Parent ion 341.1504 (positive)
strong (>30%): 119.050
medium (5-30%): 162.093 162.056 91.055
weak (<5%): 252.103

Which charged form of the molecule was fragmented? [M+H]+. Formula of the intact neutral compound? C19H20N2O4. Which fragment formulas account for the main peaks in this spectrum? 162.093 C10H12NO+; 162.056 C9H8NO2+; 119.050 C8H7O+; 91.055 C7H7+. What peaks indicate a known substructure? 91.055 = benzyl/tropylium. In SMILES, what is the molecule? c1(C(=O)N(C)C)cccc(COC(=O)c2cc3c([nH]c2=O)CCC3)c1. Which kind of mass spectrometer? Bruker timsTOF Pro 2. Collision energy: 40 eV.
